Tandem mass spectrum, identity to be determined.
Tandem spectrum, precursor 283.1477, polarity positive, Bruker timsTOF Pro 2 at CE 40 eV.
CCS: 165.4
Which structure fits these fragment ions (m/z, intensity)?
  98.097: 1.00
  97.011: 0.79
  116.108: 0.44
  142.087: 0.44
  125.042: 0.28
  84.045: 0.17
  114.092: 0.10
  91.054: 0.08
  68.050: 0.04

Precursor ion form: [M+H]+. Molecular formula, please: C14H22N2O2S. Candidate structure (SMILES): C1C(C)OC(C)CN1C(=O)NC(C)Cc1ccsc1.
